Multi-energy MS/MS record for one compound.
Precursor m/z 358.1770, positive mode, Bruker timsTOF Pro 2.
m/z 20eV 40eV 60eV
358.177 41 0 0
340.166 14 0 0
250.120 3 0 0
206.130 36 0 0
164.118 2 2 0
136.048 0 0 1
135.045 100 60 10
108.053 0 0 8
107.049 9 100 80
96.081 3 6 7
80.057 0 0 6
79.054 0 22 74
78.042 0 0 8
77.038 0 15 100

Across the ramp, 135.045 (C8H7O2+) is the base peak at the low end and 77.038 (C6H5+) at the high end.
How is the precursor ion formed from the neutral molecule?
[M+H]+
Which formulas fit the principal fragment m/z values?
340.166 C19H22N3O3+, 206.130 C11H16N3O+, 135.045 C8H7O2+, 107.049 C7H7O+, 79.054 C6H7+, 77.038 C6H5+
Molecular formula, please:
C19H23N3O4
Write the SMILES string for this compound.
c1(C2CC2)noc(CC2(O)CCCN(C(=O)c3ccoc3C3CC3)C2)n1
